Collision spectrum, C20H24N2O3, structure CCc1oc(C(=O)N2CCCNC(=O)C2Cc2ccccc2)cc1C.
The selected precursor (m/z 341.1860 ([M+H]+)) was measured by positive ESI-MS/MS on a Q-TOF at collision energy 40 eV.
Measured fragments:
105.0704 5
134.0969 2
137.0601 100
160.1123 2
194.1183 33
203.1190 3
